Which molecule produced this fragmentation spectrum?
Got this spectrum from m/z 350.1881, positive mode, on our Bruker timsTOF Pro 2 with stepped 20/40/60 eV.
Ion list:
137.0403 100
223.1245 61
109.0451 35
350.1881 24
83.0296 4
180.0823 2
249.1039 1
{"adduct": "[M+H]+", "neutral_mass": "349.1802", "precursor_ion": "C18H25FN3O3+", "fragments": "223.1245 C12H16FN2O+, 137.0403 C8H6FO+, 109.0451 C7H6F+", "formula": "C18H24FN3O3", "rdbe": "8", "groups": "amide, urea, benzene ring, piperazine, aryl fluoride", "smiles": "Cc1ccc(C(=O)N2CCN(C(=O)NCC3CCCO3)CC2)cc1F"}
